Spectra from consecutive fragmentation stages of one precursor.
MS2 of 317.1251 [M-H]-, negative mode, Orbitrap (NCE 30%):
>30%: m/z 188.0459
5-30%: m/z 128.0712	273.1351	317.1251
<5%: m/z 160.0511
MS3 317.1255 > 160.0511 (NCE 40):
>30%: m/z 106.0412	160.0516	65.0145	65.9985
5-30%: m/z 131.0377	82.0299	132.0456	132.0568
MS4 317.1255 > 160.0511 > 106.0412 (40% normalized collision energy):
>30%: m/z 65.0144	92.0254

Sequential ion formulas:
C15H17N4O4- -(C7H11NO3)-> C8H6N3O- -(C3H2O)-> C5H4N3-
What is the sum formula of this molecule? C15H18N4O4
In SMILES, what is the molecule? Cc1nc2cc[nH]n2c(=O)c1CC(=O)N1CCCC(C(=O)O)C1
